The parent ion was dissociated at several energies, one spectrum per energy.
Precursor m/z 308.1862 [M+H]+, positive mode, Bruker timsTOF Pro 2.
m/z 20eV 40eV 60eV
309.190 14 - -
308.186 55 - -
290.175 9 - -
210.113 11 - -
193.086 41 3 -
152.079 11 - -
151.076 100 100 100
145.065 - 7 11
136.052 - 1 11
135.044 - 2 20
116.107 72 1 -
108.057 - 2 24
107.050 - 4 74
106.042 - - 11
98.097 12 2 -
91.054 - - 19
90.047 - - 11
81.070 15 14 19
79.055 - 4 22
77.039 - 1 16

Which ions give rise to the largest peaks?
210.113 C11H16NO3+; 193.086 C11H13O3+; 151.076 C9H11O2+; 145.065 C10H9O+; 136.052 C8H8O2+; 135.044 C8H7O2+; 116.107 C6H14NO+; 108.057 C7H8O+
Formula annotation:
C17H25NO4
Structure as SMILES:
COc1ccc(CCC(=O)NC2CCC(O)CC2)cc1OC
